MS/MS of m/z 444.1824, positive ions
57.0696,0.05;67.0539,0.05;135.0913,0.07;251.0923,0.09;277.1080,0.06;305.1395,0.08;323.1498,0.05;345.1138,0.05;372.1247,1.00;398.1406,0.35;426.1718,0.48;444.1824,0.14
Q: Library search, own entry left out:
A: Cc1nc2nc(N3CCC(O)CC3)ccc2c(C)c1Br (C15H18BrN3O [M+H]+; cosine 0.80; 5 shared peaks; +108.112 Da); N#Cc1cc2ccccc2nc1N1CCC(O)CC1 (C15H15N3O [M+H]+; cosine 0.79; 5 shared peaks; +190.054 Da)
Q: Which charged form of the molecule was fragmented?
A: [M+H]+
Q: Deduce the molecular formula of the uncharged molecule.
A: C25H22FN5O2
Q: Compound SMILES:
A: O=C1Cc2cc(-c3c(-c4ccc(F)cc4)nn4c(N5CCC(O)CC5)nccc34)ccc2N1
Q: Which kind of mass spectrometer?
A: Orbitrap ID-X
Q: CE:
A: NCE 45
